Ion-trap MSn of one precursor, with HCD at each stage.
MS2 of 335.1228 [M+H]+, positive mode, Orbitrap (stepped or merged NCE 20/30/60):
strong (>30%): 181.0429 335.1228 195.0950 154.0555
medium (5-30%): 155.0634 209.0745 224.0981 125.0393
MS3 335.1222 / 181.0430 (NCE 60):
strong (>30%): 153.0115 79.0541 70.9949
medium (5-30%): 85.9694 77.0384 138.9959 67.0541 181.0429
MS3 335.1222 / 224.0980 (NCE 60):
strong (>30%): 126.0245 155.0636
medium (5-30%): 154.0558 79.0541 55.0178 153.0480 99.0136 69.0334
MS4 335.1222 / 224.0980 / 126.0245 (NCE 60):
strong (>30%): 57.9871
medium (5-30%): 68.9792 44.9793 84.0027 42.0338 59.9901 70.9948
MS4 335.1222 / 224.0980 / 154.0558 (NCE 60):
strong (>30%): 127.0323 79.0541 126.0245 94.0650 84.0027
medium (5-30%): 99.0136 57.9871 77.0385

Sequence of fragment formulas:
C17H20FN2O2S+, minus C9H11FO gives C8H9N2OS+
C17H20FN2O2S+, minus C6H4FO gives C11H16N2OS+, minus C6H10O gives C5H6N2S+
C17H20FN2O2S+, minus C6H4FO gives C11H16N2OS+, minus C4H6O gives C7H10N2S+
Q: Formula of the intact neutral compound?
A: C17H19FN2O2S
Q: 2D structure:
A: CCC(Oc1ccc(F)cc1)C(=O)Nc1nc2c(s1)CCCC2
